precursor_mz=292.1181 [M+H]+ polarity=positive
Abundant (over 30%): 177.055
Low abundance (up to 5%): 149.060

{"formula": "C15H17NO5", "rdbe": "8", "smiles": "O=C(NC(C(=O)O)c1ccc2c(c1)CCO2)C1CCCO1", "instrument": "Orbitrap ID-X", "collision_energy": "NCE 20%"}
